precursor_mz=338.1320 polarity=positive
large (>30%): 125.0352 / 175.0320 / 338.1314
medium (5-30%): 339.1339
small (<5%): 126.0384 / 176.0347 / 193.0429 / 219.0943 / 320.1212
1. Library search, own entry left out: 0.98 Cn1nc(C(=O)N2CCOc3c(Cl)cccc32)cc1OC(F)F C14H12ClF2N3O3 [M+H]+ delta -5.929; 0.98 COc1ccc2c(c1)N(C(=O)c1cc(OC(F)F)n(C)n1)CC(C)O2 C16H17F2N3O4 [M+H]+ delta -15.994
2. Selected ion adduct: [M+H]+
3. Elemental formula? C16H17F2N3O3
4. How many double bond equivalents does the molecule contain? 9
5. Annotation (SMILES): Cn1nc(C(=O)N2CC(C)(C)Oc3ccccc32)cc1OC(F)F
6. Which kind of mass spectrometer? Bruker timsTOF Pro 2
7. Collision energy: 20/40/60 eV combined
8. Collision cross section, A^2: 171.0
